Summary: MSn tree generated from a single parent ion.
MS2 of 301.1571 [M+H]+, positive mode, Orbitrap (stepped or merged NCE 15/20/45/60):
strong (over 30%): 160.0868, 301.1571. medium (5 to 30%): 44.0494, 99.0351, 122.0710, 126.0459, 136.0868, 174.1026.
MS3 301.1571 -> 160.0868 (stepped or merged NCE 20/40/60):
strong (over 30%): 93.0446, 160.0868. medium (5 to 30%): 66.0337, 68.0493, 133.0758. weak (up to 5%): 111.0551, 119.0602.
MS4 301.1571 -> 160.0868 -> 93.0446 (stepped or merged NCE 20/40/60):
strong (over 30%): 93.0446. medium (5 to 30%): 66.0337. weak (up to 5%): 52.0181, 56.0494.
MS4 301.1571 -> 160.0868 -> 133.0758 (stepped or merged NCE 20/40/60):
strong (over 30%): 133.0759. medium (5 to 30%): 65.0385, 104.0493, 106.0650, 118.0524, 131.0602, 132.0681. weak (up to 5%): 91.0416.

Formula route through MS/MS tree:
C15H18FN6+ -(C6H8FN3)-> C9H10N3+ -(C4H5N)-> C5H5N2+
C15H18FN6+ -(C6H8FN3)-> C9H10N3+ -(CHN)-> C8H9N2+
Empirical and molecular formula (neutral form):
C15H17FN6
Compound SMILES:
Cc1ccnc(N2CC3CN(c4ncncc4F)CC3C2)n1
